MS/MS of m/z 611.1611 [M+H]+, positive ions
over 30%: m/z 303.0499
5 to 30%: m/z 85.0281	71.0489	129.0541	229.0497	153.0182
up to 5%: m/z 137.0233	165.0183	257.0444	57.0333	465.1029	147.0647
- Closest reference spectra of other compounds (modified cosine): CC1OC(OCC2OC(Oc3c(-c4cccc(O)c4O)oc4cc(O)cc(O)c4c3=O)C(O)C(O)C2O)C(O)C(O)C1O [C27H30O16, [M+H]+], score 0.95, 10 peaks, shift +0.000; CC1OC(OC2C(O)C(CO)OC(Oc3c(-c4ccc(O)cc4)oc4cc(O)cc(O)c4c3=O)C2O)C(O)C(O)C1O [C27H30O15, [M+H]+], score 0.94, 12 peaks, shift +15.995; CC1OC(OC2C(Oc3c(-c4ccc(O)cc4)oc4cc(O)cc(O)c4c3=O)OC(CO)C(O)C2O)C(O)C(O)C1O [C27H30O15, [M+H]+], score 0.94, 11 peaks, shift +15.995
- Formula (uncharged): C27H30O16
- Characteristic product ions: 153.0182 = flavonoid A-ring RDA ion (1,3A+)
- Rings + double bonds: 13
- Compound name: RUTIN
- Canonical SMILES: CC1OC(OCC2OC(Oc3c(-c4ccc(O)c(O)c4)oc4cc(O)cc(O)c4c3=O)C(O)C(O)C2O)C(O)C(O)C1O
- Which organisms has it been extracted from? Hypericum perforatum, Styphnolobium japonicum, among others
- Instrument: Orbitrap ID-X
- CE: stepped or merged NCE 15/20/60
